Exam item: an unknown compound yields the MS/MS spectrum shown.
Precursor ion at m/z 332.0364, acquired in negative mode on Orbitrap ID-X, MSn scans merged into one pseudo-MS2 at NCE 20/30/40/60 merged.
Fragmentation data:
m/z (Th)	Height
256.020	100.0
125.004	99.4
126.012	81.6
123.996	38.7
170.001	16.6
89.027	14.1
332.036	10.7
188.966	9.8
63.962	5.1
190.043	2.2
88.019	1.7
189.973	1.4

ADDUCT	[M-H]-
FORMULA	C13H16ClNO5S
GROUPS	carboxylic acid; methoxy; aniline nitrogen; sulfonamide; benzene ring; aryl chloride
SMILES	COC(CS(=O)(=O)Nc1ccc(Cl)cc1C(=O)O)C1CC1
